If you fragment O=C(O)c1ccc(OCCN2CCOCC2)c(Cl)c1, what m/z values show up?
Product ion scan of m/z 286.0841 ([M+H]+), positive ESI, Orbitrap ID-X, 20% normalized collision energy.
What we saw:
87.0674 3 C4H9NO+
114.0909 16 C6H12NO+
286.0842 100 C13H17ClNO4+
